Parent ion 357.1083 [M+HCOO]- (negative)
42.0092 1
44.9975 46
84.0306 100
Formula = C12H17ClN6O2
Smiles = CCOc1cc(CNn2nnnc2N)cc(Cl)c1OCC
Instrument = Orbitrap ID-X
Collision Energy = NCE 15
